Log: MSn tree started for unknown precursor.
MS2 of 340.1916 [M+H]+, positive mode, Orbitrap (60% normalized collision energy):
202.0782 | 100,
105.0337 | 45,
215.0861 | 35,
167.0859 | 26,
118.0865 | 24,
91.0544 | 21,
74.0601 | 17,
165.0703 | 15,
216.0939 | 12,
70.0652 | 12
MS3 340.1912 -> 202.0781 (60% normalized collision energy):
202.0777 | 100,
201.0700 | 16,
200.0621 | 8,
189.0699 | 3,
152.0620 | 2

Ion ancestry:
C21H26NO3+ -(C5H16NO3)-> C16H10+
Q: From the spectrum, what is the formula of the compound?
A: C21H25NO3
Q: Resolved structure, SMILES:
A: OCCN(CC#CCC(O)(c1ccccc1)c1ccccc1)CCO
